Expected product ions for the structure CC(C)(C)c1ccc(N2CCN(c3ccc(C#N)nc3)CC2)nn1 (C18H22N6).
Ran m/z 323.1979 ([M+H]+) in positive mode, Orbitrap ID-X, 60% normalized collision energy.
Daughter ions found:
(57.0697,226) C4H9+;
(146.0712,200) C8H8N3+;
(148.0867,550) C8H10N3+;
(150.1024,360) C8H12N3+;
(162.1026,316) C9H12N3+;
(163.1103,963) C9H13N3+;
(178.1339,1000) C10H16N3+;
(185.0821,156) C10H9N4+;
(204.1498,167) C12H18N3+;
(307.1669,286) C17H19N6+;
(308.1748,244) C17H20N6+;
(323.1981,209) C18H23N6+
